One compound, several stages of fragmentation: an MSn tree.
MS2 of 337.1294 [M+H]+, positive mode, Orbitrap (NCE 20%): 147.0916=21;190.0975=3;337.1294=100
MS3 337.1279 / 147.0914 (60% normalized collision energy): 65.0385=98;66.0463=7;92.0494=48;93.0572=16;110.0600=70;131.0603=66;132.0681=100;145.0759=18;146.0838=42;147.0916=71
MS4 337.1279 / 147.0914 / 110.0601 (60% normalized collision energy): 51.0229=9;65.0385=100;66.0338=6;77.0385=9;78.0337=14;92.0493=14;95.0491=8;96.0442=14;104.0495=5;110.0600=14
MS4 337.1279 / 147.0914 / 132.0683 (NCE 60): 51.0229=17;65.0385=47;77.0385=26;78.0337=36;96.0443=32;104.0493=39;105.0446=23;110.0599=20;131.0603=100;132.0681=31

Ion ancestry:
C18H17N4O3+, minus C9H6N2O3 gives C9H11N2+, minus CH3 gives C8H8N2+
- Give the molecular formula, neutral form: C18H16N4O3
- Any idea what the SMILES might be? Cc1ccn2c(C(=O)NN=Cc3ccc4c(c3)OCO4)c(C)nc2c1
